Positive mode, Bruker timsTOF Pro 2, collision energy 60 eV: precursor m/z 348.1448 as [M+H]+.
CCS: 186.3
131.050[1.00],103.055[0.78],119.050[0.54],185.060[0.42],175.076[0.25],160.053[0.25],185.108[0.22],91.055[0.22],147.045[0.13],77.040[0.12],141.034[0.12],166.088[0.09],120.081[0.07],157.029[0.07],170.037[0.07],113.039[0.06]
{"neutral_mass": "347.1369", "formula": "C18H21NO6", "smiles": "O=C(C1CC1c1ccc2c(c1)OCCO2)N1CCC(O)(C(=O)O)CC1"}
